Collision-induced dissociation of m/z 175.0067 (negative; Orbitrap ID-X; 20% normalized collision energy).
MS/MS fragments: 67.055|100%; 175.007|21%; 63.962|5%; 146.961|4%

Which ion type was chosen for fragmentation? [M-H]-
How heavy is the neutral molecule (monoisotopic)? 176.0143
Calculated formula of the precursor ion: C6H7O4S-
Which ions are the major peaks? 67.055 C5H7-, 63.962 O2S-
From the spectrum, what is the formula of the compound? C6H8O4S
In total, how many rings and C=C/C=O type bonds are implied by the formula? 3
Functional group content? carboxylic acid, sulfone
Structure, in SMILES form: O=C(O)C1C2CS(=O)(=O)CC21
